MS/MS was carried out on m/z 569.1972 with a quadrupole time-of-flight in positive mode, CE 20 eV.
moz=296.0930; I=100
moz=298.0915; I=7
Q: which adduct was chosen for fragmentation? [2M+Na]+. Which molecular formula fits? C12H19NO4S.
